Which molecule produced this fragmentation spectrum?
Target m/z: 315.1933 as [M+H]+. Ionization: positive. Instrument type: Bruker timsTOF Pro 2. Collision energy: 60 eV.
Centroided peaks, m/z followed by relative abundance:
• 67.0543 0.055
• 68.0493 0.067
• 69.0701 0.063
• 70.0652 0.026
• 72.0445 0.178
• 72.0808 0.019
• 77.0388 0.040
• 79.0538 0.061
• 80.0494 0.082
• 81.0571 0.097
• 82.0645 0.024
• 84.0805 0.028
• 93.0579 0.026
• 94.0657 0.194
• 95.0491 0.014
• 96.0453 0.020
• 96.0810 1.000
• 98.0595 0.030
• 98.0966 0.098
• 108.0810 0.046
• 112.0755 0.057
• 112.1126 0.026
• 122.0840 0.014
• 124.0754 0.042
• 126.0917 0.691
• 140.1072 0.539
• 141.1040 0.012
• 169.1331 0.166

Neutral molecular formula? C16H22N6O
Give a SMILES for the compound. CCNC(=O)C1CCN(Cc2nnnn2-c2ccccc2)CC1
